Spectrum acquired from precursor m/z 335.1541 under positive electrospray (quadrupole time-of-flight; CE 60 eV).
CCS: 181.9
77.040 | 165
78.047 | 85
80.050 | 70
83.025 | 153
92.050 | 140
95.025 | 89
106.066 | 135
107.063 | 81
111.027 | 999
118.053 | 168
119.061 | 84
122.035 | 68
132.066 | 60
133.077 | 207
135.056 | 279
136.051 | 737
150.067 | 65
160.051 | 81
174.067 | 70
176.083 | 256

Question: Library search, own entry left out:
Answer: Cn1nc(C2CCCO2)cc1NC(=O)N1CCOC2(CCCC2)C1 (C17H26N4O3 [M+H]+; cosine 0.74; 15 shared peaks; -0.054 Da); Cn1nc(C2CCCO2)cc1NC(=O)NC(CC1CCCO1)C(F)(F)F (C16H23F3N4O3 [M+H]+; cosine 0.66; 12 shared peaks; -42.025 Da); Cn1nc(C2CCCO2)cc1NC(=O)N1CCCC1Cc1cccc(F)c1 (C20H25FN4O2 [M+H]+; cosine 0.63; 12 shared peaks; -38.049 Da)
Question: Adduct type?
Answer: [M+H]+
Question: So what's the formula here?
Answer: C16H22N4O2S
Question: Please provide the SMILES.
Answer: Cc1ccc(CN(C)C(=O)Nc2cc(C3CCCO3)nn2C)s1
